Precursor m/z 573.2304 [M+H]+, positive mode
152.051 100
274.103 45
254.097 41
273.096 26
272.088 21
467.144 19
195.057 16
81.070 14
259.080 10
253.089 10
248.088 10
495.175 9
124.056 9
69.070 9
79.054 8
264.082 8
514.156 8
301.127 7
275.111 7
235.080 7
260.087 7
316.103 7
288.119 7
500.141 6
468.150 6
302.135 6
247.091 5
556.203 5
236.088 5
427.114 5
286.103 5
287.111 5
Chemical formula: C32H30F2N4O4. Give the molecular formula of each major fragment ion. 264.082 C17H11FNO+, 195.057 C9H8FN2O2+, 81.070 C6H9+, 79.054 C6H7+, 69.070 C5H9+. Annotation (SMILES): Cc1c(-c2c(F)cc(C(N)=O)c3[nH]c4c(c23)CCC(C(C)(C)O)C4)cccc1-n1c(=O)c2cccc(F)c2n(C)c1=O. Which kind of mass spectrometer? Orbitrap ID-X. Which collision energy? 60% (normalized).
